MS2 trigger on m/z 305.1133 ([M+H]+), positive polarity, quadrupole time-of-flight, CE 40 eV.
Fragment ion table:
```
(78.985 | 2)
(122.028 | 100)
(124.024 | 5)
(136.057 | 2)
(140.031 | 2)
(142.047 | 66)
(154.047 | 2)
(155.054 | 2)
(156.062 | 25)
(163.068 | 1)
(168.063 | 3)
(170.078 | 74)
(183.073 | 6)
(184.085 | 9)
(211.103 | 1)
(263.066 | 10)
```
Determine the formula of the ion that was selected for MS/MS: C13H19F2N2O2S+
Formula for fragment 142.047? C7H6F2N+
Which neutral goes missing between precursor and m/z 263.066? C3H6
What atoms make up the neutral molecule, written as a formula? C13H18F2N2O2S
Number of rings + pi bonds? 5
What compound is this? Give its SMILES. CC1CCN(c2ccc(F)cc2F)CCN1S(C)(=O)=O
